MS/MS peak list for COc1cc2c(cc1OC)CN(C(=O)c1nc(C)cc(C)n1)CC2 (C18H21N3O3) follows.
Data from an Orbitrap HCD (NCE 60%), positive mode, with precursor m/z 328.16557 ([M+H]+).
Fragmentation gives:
67.02885 4
91.05399 12
103.05400 5
107.06023 4
109.07584 8
115.05404 9
117.06968 17
121.06461 25
125.07073 49
131.04898 16
133.06453 5
134.07245 4
145.06451 7
146.07243 100
147.04376 4
147.08028 8
162.06746 14
165.09102 20
177.09108 29
192.10182 8
